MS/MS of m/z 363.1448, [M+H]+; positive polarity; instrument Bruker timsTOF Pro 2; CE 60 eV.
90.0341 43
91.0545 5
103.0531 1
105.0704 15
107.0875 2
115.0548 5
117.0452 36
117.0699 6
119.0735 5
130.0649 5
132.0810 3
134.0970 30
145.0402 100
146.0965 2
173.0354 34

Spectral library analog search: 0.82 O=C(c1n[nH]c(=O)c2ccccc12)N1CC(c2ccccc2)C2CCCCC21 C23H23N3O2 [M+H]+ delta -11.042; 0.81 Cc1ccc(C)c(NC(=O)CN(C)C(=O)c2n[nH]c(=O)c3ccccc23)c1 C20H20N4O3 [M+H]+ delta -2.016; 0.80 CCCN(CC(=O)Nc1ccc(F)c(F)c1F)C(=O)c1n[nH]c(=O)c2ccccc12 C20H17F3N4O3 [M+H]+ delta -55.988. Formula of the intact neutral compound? C20H18N4O3. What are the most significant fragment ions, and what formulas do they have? 173.0354 C9H5N2O2+; 145.0402 C8H5N2O+; 134.0970 C9H12N+; 117.0452 C7H5N2+; 105.0704 C8H9+. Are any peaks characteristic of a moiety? 91.0545 = benzyl/tropylium. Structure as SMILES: O=C(NCC(=O)N1CCc2ccccc2C1)c1n[nH]c(=O)c2ccccc12.
